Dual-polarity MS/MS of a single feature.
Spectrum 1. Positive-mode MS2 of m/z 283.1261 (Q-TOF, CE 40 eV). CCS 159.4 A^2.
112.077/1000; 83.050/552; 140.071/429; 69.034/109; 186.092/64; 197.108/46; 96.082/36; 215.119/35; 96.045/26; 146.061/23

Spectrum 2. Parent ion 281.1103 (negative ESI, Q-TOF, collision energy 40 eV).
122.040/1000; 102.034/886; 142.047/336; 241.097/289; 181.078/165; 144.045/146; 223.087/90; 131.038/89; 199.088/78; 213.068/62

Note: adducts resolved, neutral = 282.1188 from 283.1261 as [M+H]+; 282.1176 from 281.1103 as [M-H]-.
- State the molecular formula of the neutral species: C14H16F2N2O2
- Interpreted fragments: from the [M-H]- precursor, 241.097 C14H13N2O2-; 144.045 C9H6NO-; 142.047 C7H6F2N-; 122.040 C7H5FN-; 102.034 C7H4N-
- Name: N-[2-(difluoromethyl)phenyl]-4-methyl-2-oxopiperidine-4-carboxamide
- Canonical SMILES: CC1(C(=O)Nc2ccccc2C(F)F)CCNC(=O)C1
